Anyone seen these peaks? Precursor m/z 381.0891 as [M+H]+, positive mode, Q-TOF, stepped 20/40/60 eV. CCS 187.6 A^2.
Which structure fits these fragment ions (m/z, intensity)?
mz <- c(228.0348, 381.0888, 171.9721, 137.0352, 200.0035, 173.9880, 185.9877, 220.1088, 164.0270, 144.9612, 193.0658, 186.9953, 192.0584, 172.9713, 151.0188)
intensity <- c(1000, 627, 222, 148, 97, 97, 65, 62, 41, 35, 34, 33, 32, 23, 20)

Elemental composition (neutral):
C17H18Cl2N4O2
Top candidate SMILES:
O=C(NC1CCCN(c2ccc(Cl)cc2Cl)C1)c1cc2n(n1)CCO2
